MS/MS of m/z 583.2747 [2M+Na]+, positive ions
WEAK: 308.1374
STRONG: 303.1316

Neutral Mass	280.1423
Formula	C14H20N2O4
Fragments	303.1316 C14H20N2NaO4+
Instrument	Bruker timsTOF Pro 2
Collision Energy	40 eV
Ccs	253.6
